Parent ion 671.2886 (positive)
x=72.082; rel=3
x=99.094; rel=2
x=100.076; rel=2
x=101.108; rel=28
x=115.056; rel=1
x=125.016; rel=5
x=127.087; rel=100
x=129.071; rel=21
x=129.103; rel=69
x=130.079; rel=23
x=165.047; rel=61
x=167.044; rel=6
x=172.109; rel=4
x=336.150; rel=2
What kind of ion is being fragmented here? [2M+H]+
Which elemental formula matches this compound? C17H22ClN3O2
Detected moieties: lactam; urea; benzene ring; piperazine; aryl chloride
Best-matching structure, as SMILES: C1(=O)CN(C(=O)NC2CC(c3ccc(Cl)cc3)C2)CCN1CC
MS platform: Bruker timsTOF Pro 2
Collision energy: 60 eV
Collision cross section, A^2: 255.9
